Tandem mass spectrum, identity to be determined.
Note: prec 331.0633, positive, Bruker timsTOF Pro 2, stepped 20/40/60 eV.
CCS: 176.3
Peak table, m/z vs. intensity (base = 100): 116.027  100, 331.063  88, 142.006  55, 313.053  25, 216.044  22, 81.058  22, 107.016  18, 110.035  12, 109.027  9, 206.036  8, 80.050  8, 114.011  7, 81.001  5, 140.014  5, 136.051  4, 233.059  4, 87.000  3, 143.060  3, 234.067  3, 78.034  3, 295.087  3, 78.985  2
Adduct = [M+H]+
Formula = C12H15ClN4O3S
Smiles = Cn1cc(Cl)cc1C(=O)Nc1ccn(CCS(C)(=O)=O)n1
